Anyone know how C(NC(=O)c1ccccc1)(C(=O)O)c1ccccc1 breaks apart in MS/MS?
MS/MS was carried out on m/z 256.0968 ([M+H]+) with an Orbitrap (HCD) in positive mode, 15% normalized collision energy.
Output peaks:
- (105.0330, 100) <C7H5O+>
- (106.0647, 40) <C7H8N+>
- (122.0597, 2) <C7H8NO+>
- (135.0437, 4) <C8H7O2+>
- (210.0913, 20) <C14H12NO+>
- (256.0969, 3) <C15H14NO3+>
